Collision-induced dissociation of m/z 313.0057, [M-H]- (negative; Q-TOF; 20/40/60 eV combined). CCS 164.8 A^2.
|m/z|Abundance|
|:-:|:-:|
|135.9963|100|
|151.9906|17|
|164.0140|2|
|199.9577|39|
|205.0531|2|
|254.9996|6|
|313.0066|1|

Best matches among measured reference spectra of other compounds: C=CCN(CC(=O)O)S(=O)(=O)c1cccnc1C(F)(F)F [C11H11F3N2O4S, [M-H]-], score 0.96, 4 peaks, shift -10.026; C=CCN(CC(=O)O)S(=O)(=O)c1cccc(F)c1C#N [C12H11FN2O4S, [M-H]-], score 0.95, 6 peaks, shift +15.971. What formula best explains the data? C12H11ClN2O4S. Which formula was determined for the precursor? C12H10ClN2O4S-. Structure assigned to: 2-[N-(prop-2-en-1-yl)-4-chloro-2-cyanobenzenesulfonamido]acetic acid. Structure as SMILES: C=CCN(CC(=O)O)S(=O)(=O)c1ccc(Cl)cc1C#N.
